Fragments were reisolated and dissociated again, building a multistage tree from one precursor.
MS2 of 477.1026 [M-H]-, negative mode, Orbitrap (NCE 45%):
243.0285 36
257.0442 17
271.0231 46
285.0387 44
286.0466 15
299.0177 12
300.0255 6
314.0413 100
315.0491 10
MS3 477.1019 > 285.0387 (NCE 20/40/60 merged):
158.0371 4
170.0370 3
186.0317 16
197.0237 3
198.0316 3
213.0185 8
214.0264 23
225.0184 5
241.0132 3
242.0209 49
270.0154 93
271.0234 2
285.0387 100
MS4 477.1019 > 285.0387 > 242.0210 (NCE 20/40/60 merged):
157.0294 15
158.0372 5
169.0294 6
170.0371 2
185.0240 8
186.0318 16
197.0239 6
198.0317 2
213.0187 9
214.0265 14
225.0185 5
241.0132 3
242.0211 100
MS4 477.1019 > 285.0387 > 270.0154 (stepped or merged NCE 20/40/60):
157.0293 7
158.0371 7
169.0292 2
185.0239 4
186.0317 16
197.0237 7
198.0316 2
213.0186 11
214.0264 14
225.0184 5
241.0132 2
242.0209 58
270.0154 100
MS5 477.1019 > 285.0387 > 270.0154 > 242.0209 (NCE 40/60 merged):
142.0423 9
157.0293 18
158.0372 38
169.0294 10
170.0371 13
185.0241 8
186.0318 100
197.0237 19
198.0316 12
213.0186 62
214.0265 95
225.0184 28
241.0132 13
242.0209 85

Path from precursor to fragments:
C22H21O12- -(C7H12O6)-> C15H9O6- -(C2H3O)-> C13H6O5-
C22H21O12- -(C7H12O6)-> C15H9O6- -(CH3)-> C14H6O6- -(CO)-> C13H6O5-
1. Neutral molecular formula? C22H22O12
2. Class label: Flavonoid glycosides
3. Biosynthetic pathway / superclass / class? Shikimates and Phenylpropanoids > Flavonoids
4. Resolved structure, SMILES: COc1cc(-c2oc3cc(O)cc(O)c3c(=O)c2OC2OC(CO)C(O)C(O)C2O)ccc1O
5. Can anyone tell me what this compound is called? Isorhamnetin 3-galactoside
